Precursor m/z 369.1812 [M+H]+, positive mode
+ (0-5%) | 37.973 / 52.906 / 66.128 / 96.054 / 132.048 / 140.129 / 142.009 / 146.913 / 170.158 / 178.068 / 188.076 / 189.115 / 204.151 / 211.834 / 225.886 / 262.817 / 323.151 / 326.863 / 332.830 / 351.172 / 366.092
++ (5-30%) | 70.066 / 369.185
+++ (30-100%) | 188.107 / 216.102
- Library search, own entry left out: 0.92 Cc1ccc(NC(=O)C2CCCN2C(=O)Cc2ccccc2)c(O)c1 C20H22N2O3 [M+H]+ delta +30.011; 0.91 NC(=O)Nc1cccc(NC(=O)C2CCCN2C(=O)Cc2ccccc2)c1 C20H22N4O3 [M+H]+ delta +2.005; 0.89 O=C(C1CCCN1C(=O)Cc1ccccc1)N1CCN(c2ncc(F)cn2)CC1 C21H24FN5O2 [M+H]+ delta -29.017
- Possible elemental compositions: C21H24N2O4 (+0.9 ppm), C16H27F3N2O2S (-1.7 ppm), C11H22F6N6O (-5.4 ppm), C8H24ClF3N10O (-9.8 ppm); 69 CHNOPSFCl formulas within 10 ppm
- Composition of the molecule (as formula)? C21H24N2O4
- Assign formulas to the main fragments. 351.172 C21H23N2O3+, 216.102 C13H14NO2+, 189.115 C12H15NO+, 188.107 C12H14NO+, 70.066 C4H8N+
- Can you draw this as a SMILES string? c1ccccc1CC(=O)N1CCCC1C(=O)N1CCOC(c2ccco2)C1
- Library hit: 1-{2-[2-(furan-2-yl)morpholine-4-carbonyl]pyrrolidin-1-yl}-2-phenylethan-1-one
- Instrument: Bruker timsTOF Pro 2
- Energy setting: 20 eV
- Collision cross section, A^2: 256.0
